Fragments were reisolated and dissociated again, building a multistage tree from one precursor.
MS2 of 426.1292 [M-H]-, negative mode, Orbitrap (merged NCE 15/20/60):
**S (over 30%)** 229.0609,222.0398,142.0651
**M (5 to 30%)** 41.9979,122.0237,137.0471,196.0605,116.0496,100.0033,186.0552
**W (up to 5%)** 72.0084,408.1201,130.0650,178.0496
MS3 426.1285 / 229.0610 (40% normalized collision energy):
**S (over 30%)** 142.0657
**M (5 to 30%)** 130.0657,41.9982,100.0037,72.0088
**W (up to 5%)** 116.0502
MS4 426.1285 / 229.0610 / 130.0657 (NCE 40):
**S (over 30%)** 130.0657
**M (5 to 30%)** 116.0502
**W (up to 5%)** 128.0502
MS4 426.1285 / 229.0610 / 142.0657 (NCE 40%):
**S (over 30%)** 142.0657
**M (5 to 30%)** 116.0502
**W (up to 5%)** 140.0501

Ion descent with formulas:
C21H20N3O7-, minus C9H11NO4 gives C12H9N2O3-, minus C3HNO3 gives C9H8N-
C21H20N3O7-, minus C9H11NO4 gives C12H9N2O3-, minus C2HNO3 gives C10H8N-
Q: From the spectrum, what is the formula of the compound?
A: C21H21N3O7
Q: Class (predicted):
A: Organic acids and derivatives > Carboxylic acids and derivatives
Q: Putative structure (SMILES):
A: COc1cc(NC(=O)NC(Cc2c[nH]c3ccccc23)C(=O)O)c(C(=O)O)cc1OC
